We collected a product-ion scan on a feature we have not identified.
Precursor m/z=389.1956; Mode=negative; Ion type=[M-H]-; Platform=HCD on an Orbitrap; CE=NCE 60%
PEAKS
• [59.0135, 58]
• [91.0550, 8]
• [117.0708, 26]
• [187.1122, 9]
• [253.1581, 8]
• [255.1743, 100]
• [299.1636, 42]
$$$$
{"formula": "C22H30O6", "groups": "carboxylic acid, ester, alcohol, furan", "smiles": "CC(=O)OC1C=C(C(=O)O)C2(CO)CCC(C)C(C)(CCc3ccoc3)C2C1"}
